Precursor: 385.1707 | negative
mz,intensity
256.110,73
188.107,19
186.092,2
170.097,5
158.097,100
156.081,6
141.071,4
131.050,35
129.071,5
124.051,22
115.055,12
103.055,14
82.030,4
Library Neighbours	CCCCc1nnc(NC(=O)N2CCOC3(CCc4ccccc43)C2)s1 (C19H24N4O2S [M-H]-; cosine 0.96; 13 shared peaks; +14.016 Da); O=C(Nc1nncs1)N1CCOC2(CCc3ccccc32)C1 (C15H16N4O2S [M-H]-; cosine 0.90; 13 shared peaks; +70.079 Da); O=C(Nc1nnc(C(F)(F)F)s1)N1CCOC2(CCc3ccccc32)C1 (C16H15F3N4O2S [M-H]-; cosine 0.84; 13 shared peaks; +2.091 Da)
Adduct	[M-H]-
Neutral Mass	386.1776
Formula	C20H26N4O2S
Precursor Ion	C20H25N4O2S-
Fragments	188.107 C12H14NO-; 158.097 C11H12N-; 131.050 C9H7O-; 115.055 C9H7-; 103.055 C8H7-
Smiles	CCC(CC)c1nnc(NC(=O)N2CCOC3(CCc4ccccc43)C2)s1
Name	N-[5-(pentan-3-yl)-1,3,4-thiadiazol-2-yl]-2,3-dihydrospiro[indene-1,2'-morpholine]-4'-carboxamide
Instrument	Bruker timsTOF Pro 2
Collision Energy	60 eV
Ccs	202.7
